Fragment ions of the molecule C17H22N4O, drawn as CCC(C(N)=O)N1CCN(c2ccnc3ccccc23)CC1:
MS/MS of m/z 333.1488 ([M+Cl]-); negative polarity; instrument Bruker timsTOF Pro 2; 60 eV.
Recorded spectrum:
78.0344 = 2 = C5H4N- / 93.0463 = 3 = C5H5N2- / 102.0349 = 4 / 115.0427 = 4 / 116.0503 = 4 / 156.0812 = 2 = C11H10N- / 157.0648 = 3 / 158.0728 = 4 / 183.0802 = 11 / 184.0886 = 100 = C11H10N3- / 194.0726 = 4 / 196.0885 = 12 = C12H10N3-
CCS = 181.4
